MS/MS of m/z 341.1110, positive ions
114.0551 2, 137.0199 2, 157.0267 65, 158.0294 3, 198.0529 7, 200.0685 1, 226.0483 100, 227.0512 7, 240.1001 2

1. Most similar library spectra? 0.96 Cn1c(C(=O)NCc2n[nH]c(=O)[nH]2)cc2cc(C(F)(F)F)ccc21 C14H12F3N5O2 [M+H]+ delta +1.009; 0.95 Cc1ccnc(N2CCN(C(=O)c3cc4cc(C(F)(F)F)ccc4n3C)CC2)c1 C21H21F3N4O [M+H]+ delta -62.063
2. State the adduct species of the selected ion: [M+H]+
3. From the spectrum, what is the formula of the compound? C16H15F3N2O3
4. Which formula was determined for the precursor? C16H16F3N2O3+
5. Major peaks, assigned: 226.0483 C11H7F3NO+; 198.0529 C10H7F3N+
6. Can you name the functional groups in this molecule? carboxylic acid; amide; benzene ring; indole; trifluoromethyl
7. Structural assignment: Cn1c(C(=O)N(CC(=O)O)C2CC2)cc2cc(C(F)(F)F)ccc21
8. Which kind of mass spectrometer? Bruker timsTOF Pro 2
9. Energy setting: 20/40/60 eV combined
10. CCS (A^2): 244.9
